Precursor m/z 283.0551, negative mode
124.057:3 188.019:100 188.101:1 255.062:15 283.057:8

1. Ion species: [M-H]-
2. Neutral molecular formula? C12H13FN2O3S
3. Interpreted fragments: 255.062 C11H12FN2O2S-, 188.019 C7H7FNO2S-
4. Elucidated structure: N(CCc1cnoc1)S(=O)(=O)c1cc(C)cc(F)c1
5. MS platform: Bruker timsTOF Pro 2
6. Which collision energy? 20 eV
7. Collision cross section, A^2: 157.3
